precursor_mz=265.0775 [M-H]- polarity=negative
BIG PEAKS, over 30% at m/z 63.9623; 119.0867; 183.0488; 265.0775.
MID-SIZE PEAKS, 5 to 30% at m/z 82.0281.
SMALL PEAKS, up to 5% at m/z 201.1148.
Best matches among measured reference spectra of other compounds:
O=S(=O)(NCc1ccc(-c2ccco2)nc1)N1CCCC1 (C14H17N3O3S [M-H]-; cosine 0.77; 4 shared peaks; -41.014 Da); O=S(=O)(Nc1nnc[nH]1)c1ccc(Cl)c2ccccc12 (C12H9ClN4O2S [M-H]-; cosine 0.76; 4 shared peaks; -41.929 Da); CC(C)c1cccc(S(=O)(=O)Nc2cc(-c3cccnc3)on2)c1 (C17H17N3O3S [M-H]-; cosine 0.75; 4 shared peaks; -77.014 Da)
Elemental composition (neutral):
C11H14N4O2S
Peak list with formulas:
183.0488 C9H11O2S-, 119.0867 C9H11-, 82.0281 C2H2N4-, 63.9623 O2S-
functional_groups:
sulfonamide, benzene ring
What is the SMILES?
Cc1cc(C)c(S(=O)(=O)Nc2ncn[nH]2)c(C)c1
Which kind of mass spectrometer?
Orbitrap ID-X, MSn scans merged into one pseudo-MS2
Which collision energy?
stepped or merged NCE 20/30/40/60
